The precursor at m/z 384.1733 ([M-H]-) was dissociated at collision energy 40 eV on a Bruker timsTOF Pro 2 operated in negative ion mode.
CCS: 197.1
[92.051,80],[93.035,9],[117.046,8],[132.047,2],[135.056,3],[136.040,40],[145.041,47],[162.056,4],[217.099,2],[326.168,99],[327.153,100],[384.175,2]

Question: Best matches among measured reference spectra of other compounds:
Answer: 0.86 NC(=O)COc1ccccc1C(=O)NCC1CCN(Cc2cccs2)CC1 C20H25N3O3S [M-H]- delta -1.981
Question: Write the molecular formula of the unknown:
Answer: C21H24FN3O3
Question: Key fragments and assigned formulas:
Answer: 327.153 C19H20FN2O2-, 326.168 C19H21FN3O-, 162.056 C9H8NO2-, 136.040 C7H6NO2-, 93.035 C6H5O-
Question: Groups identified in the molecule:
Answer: amide; tertiary amine; benzene ring; piperidine; aryl fluoride
Question: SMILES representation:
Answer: NC(=O)COc1ccccc1C(=O)NC1CCN(Cc2ccc(F)cc2)CC1
